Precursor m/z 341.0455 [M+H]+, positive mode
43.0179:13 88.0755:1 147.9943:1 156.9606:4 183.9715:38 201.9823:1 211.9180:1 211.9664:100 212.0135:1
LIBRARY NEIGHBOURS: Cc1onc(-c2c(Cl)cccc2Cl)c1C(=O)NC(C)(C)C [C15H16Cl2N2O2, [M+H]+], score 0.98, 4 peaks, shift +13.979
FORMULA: C15H14Cl2N2O3
FRAGMENTS: 211.9664 C9H4Cl2NO+; 183.9715 C8H4Cl2N+; 43.0179 C2H3O+
RDBE: 9
GROUPS: amide, benzene ring, morpholine, aryl chloride
SMILES: Cc1onc(-c2c(Cl)cccc2Cl)c1C(=O)N1CCOCC1
INSTRUMENT: Orbitrap ID-X
COLLISION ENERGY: NCE 60
